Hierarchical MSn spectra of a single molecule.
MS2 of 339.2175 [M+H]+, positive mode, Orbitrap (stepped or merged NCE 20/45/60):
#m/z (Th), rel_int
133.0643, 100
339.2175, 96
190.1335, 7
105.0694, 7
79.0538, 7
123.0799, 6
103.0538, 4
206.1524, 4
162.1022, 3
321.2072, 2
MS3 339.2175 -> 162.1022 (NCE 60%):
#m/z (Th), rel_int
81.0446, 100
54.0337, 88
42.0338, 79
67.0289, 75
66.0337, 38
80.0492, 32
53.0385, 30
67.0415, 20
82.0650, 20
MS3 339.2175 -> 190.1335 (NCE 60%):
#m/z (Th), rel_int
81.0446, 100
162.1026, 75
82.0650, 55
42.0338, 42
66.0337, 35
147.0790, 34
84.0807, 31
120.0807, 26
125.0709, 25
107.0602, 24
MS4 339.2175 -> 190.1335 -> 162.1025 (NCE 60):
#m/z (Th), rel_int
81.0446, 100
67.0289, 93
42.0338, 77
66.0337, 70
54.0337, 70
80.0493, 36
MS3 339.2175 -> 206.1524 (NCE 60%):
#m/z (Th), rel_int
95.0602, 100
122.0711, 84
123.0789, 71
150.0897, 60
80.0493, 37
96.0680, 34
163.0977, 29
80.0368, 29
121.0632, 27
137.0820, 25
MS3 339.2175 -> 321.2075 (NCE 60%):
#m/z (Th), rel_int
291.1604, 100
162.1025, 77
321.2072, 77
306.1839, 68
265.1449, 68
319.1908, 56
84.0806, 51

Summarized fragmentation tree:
C20H27N4O+ -(C11H15NO)-> C9H12N3+
C20H27N4O+ -(C9H11NO)-> C11H16N3+ -(C2H4)-> C9H12N3+
C20H27N4O+ -(C9H9O)-> C11H18N4+
C20H27N4O+ -(H2O)-> C20H25N4+
Formula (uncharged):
C20H26N4O
Proposed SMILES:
CCc1ccc(C(=O)NCc2cc(C)nc(N3CCCCC3)n2)cc1
